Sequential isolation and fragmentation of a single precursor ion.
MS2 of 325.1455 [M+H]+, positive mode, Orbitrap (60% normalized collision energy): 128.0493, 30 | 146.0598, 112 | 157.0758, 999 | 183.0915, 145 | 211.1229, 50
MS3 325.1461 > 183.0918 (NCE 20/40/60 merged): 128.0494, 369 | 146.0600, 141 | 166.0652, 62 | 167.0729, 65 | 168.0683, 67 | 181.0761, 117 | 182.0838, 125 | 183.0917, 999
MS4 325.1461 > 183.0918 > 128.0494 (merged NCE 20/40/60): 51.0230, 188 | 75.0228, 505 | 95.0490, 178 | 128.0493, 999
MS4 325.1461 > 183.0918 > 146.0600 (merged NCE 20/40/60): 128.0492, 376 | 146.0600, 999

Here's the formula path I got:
C18H18FN4O+ -(C6H7FN2O)-> C12H11N2+ -(C3H5N)-> C9H6N+
formula	C18H17FN4O
smiles	Fc1cnc(OC2CCN(c3ccc4ccccc4n3)CC2)nc1
